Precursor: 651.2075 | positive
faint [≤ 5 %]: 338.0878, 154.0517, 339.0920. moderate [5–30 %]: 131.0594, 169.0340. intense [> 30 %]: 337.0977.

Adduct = [2M+Na]+
Formula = C17H18N2O2S
Precursor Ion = C34H36N4NaO4S2+
Fragments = 131.0594 C8H7N2+
Name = 2-{[4-(propan-2-yl)benzenesulfonyl]methyl}imidazo[1,2-a]pyridine
Smiles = CC(C)c1ccc(S(=O)(=O)Cc2cn3ccccc3n2)cc1
Instrument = Bruker timsTOF Pro 2
Collision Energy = 60 eV
Ccs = 260.6
